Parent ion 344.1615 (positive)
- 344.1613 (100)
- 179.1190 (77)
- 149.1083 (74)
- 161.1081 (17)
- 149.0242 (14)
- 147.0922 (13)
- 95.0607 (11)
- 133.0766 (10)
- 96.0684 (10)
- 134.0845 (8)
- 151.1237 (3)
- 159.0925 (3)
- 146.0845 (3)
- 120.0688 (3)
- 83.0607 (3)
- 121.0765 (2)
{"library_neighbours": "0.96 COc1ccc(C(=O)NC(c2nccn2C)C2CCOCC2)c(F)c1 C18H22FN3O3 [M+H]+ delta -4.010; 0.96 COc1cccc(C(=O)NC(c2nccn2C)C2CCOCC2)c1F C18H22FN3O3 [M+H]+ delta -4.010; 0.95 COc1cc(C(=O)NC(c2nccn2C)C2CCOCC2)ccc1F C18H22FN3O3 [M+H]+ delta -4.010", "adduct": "[M+H]+", "neutral_mass": "343.1532", "formula": "C18H21N3O4", "smiles": "Cn1ccnc1C(NC(=O)c1cccc2c1OCO2)C1CCOCC1", "instrument": "Bruker timsTOF Pro 2", "collision_energy": "20/40/60 eV combined", "ccs": "183.3"}
